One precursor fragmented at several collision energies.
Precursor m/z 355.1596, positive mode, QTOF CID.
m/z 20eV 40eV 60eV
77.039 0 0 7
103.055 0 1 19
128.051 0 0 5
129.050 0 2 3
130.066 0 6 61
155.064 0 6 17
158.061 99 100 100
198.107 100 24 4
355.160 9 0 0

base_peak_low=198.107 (C9H16N3S+); base_peak_high=158.061 (C10H8NO+)
What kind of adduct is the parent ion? [M+H]+
Formula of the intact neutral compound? C19H22N4OS
Propose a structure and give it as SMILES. Cc1nc(N2CCN(C(=O)c3c(C)[nH]c4ccccc34)CC2)sc1C
Putative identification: 3-[4-(4,5-dimethyl-1,3-thiazol-2-yl)piperazine-1-carbonyl]-2-methyl-1H-indole
